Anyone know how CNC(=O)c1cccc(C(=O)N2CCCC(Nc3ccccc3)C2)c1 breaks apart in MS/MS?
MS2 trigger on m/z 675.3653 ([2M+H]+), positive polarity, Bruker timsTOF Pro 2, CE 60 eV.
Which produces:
- tall, 30-100%: 162.056 [C9H8NO2+]
- medium, 5-30%: 188.106 [C12H14NO+] 245.131
